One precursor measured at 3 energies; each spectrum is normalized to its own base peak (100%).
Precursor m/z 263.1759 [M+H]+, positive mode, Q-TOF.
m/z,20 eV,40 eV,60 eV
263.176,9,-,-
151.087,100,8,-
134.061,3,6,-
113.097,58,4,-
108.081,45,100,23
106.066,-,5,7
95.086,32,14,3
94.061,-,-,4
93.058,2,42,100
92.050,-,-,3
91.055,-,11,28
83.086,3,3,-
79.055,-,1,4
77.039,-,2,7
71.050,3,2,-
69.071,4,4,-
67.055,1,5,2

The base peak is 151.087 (C8H11N2O+) when the collision energy is low and 93.058 (C6H7N+) when it is high.
{"fragments": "151.087 C8H11N2O+, 113.097 C7H13O+, 108.081 C7H10N+, 95.086 C7H11+, 93.058 C6H7N+, 91.055 C7H7+", "formula": "C15H22N2O2", "smiles": "Cc1c(NC(C)C2CCOCC2)cccc1C(N)=O"}
